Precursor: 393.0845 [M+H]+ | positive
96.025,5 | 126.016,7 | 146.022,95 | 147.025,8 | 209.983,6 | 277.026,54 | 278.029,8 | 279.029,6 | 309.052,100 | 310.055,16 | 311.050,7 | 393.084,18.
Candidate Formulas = C13H18Cl2N6O4 (+1.4 ppm), C14H15F3N4O4S (+1.6 ppm), C11H23Cl2FN6S2 (-3.7 ppm), C19H13ClN6O2 (-4.2 ppm), C12H23F2N2O4PS2 (-8.3 ppm); 203 CHNOPSFCl formulas within 10 ppm
Formula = C14H15F3N4O4S
Fragments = 309.052 C11H12F3N2O3S+; 277.026 C10H8F3N2O2S+; 209.983 C6H3F3NO2S+; 146.022 C6H3F3N+
Name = 5-{[(2R,4S)-4-methoxy-2-(3-methyl-1,2,4-oxadiazol-5-yl)pyrrolidin-1-yl]sulfonyl}-2-(trifluoromethyl)pyridine
Smiles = COC1CC(c2nc(C)no2)N(S(=O)(=O)c2ccc(C(F)(F)F)nc2)C1
Instrument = Bruker timsTOF Pro 2
Collision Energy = stepped 20/40/60 eV
Ccs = 180.5
